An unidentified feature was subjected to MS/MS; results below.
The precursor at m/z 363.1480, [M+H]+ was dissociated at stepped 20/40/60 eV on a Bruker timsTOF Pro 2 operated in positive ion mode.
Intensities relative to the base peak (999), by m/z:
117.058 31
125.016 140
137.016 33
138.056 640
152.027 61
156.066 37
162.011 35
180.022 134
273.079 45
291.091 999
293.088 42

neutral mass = 362.1397
diagnostic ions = 125.016 = chlorobenzyl
formula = C19H23ClN2O3
rdbe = 9
smiles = CC(C)c1cc(C(=O)N2CC(c3ccccc3Cl)OCC2(C)C)no1
